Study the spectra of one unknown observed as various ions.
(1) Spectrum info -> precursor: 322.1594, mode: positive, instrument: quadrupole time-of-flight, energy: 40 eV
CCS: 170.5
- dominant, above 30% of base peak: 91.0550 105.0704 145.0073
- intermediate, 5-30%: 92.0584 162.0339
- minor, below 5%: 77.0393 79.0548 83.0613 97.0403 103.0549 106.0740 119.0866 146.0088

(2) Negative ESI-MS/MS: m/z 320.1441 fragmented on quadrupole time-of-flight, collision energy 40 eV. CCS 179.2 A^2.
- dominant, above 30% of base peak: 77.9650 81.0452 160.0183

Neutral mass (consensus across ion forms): 321.1521 from 322.1594 as [M+H]+, 321.1514 from 320.1441 as [M-H]-
Anyone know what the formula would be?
C16H23N3O2S
Fragment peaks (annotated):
from the [M+H]+ precursor, 145.0073 C4H5N2O2S+, 105.0704 C8H9+, 103.0549 C8H7+, 91.0550 C7H7+, 83.0613 C4H7N2+
Structural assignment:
O=S(=O)(NCC(Cc1ccccc1)C(C)C)c1cnn(C)c1
